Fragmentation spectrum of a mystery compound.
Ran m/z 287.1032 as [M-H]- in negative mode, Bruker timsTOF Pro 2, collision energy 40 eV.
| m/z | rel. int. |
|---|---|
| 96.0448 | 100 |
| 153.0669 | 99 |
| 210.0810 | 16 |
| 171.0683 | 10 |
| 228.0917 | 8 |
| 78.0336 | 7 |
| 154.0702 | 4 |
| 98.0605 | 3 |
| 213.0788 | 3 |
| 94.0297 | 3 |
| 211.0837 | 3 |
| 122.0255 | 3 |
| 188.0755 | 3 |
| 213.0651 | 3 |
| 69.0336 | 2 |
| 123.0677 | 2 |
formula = C15H16N2O4
smiles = c1(C)noc(C)c1C(=O)N(C)Cc1ccc(C(=O)O)cc1
